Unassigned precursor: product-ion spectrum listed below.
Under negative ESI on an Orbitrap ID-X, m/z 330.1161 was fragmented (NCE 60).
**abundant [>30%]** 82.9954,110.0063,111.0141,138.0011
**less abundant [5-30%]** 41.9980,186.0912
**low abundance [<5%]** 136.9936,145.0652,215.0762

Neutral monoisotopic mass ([M-H]-): 330.1161 + 1.0073 = 331.1234 Da
With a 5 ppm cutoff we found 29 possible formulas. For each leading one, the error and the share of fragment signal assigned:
C13H22ClN5OS +0.1 ppm, 100%
C12H22N5O2PS +0.6 ppm, 100%
C11H18FN7O2S +2.1 ppm, 100%
C18H21NO3S -2.5 ppm, 100%
Parsimony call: C18H21NO3S (-2.5 ppm, RDBE 9) beats C13H22ClN5OS, which covers the fragments equally but needs more heteroatom kinds.
Can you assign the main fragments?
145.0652 C10H9O-, loss of C8H11NO2S
138.0011 C6H4NOS-, loss of C12H16O2
111.0141 C5H5NS-, loss of C13H15O3
110.0063 C5H4NS-, loss of C13H16O3
41.9980 CNO-, loss of C17H20O2S; cyanate
Final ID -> CCOC(=O)c1sc(NC(=O)Cc2ccc(C)c(C)c2)cc1C | C18H21NO3S
